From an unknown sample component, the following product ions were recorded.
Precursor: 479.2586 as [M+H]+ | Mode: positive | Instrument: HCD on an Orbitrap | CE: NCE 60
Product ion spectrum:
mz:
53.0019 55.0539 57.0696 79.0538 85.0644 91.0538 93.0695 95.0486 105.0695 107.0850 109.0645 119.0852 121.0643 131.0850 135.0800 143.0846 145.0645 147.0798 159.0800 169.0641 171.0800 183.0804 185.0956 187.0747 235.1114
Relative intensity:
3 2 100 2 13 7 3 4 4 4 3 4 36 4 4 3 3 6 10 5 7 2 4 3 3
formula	C27H36F2O5
smiles	C1(O)CC2(C)C(CC(C)C2C(=O)COC(=O)CCCC)C2CC(F)C3=CC(=O)C=CC3(C)C12F
name	diflucortolone valerate
